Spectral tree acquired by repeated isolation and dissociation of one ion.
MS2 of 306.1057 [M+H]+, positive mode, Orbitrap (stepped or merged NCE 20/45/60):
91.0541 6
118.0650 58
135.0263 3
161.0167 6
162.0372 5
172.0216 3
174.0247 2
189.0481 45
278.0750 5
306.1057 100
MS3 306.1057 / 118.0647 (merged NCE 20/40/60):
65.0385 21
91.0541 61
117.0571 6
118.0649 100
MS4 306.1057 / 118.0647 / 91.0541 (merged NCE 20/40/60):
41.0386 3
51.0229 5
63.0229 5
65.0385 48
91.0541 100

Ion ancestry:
C18H16N3S+, minus C10H8N2S gives C8H8N+, minus CHN gives C7H7+
Q: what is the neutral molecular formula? C18H15N3S
Identify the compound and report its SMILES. N#Cc1c(N=Cc2c[nH]c3ccccc23)sc2c1CCCC2
